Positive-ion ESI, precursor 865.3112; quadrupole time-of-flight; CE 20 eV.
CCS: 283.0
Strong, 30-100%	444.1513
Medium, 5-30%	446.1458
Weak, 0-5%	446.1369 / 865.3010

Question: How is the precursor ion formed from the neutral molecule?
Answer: [2M+Na]+
Question: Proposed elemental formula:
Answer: C19H27N5O2S2
